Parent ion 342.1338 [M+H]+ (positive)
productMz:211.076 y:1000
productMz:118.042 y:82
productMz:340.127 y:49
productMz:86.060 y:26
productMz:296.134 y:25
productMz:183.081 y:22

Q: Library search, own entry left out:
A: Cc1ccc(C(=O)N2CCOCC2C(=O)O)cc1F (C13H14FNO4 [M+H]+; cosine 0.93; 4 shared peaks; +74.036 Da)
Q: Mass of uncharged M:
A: 341.1263
Q: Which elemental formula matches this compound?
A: C19H19NO5
Q: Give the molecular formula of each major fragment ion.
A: 211.076 C14H11O2+; 118.042 C8H6O+
Q: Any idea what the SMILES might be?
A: O=C(O)C1COCCN1C(=O)c1ccc(COc2ccccc2)cc1
Q: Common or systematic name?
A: 4-[4-(phenoxymethyl)benzoyl]morpholine-3-carboxylic acid
Q: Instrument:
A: Bruker timsTOF Pro 2
Q: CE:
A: 20 eV
Q: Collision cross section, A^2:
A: 187.2
